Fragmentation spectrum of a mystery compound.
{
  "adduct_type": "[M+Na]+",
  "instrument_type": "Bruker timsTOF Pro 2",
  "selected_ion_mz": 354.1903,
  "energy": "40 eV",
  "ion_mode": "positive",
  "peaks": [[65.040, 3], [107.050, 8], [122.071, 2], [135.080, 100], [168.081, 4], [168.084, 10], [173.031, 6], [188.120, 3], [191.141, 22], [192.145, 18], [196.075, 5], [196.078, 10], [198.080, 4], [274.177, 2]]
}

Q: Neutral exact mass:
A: 331.2008
Q: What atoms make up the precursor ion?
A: C17H25N5NaO2+
Q: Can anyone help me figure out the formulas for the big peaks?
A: 168.081 C12H10N+, 135.080 C9H11O+, 107.050 C7H7O+, 65.040 C5H5+
Q: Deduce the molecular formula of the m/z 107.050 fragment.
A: C7H7O+
Q: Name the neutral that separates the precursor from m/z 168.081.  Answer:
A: C5H15N4NaO2
Q: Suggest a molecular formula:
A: C17H25N5O2
Q: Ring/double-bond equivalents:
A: 8
Q: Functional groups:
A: amide; benzene ring
Q: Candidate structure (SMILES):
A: CC(C)COc1ccc(C(C)(C)C(=O)N(C)Cc2nnn[nH]2)cc1
